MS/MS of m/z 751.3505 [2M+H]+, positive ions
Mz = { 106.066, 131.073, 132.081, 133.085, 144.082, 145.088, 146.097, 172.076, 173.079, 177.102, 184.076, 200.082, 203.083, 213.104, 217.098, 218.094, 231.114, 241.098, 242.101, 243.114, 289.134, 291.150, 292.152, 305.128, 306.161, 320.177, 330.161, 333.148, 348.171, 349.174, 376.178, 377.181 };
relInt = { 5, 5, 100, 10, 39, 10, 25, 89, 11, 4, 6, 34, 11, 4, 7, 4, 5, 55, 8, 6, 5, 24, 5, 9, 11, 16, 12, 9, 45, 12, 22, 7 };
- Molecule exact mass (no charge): 375.1695
- Formula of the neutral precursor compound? C21H21N5O2
- Report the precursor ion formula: C42H43N10O4+
- Best-matching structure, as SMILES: c1(C)ccc(-n2nnc(C(=O)Nc3ccc4c(c3)C(=O)N(C)CC4)c2C)cc1
- Instrument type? Bruker timsTOF Pro 2
- Collision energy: 60 eV
- CCS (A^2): 279.9
